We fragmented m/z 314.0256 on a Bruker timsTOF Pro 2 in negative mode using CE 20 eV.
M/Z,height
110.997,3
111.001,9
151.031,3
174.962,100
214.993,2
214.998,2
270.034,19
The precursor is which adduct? [M-H]-. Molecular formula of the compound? C13H14ClNO4S. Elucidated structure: C(=C)CN(C1CC1)S(=O)(=O)c1cc(Cl)ccc1C(=O)O.
